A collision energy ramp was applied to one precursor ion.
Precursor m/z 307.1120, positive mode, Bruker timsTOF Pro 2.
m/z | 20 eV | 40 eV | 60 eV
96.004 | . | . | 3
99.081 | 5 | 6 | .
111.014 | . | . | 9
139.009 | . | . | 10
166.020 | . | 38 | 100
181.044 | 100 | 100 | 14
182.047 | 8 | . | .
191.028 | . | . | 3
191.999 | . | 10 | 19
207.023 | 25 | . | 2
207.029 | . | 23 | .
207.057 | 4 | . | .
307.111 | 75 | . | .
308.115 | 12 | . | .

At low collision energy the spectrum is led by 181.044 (C8H9N2OS+); at high energy, 166.020 (C7H6N2OS+) takes over.
adduct	[M+H]+
fragments	207.023 C9H7N2O2S+; 191.999 C8H4N2O2S+; 181.044 C8H9N2OS+; 166.020 C7H6N2OS+
formula	C15H18N2O3S
smiles	COc1cccc2sc(NC(=O)C3CCCOC3C)nc12
